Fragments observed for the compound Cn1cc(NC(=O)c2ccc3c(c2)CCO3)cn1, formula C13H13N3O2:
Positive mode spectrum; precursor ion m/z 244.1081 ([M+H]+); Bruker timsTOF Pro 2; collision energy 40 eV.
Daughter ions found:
91.055 (24)
119.050 (20)
147.045 (100)
158.061 (4)
